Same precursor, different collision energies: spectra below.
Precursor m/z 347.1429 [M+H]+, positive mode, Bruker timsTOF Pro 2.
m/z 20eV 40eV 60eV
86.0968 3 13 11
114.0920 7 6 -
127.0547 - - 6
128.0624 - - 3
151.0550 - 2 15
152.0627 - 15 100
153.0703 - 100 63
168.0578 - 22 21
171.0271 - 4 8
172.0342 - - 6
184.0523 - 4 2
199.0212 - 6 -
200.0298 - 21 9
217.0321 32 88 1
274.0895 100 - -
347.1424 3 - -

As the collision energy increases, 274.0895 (C15H16NO2S+) gives way to 152.0627 (C12H8+) as the dominant ion.
1. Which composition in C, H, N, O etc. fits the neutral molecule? C18H22N2O3S
2. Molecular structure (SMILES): CN(C)C(=O)C(C)(C)NS(=O)(=O)c1ccccc1-c1ccccc1
